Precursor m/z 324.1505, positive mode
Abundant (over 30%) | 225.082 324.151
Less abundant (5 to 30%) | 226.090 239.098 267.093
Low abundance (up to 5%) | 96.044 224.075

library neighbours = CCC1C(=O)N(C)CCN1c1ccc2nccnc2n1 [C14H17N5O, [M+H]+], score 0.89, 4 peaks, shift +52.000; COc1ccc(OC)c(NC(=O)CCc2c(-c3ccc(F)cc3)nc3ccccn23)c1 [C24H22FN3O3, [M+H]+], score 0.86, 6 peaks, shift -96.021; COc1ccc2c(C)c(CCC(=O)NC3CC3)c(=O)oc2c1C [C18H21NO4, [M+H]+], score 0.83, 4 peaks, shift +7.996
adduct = [M+H]+
neutral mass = 323.1434
candidate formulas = C11H19F6N3O (0.0 ppm), C19H18FN3O (-0.5 ppm), C9H16F3N9O (+0.7 ppm), C10H21N5O7 (-2.7 ppm), C8H21ClF3N7O (-4.9 ppm); 19 CHNOPSFCl formulas within 5 ppm
formula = C19H18FN3O
precursor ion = C19H19FN3O+
fragments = 267.093 C16H12FN2O+; 239.098 C15H12FN2+; 226.090 C14H11FN2+; 225.082 C14H10FN2+; 96.044 C5H6NO+
smiles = O=C(CCc1c(-c2ccc(F)cc2)nc2ccccn12)NC1CC1
instrument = Orbitrap ID-X
collision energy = merged NCE 20/45/60
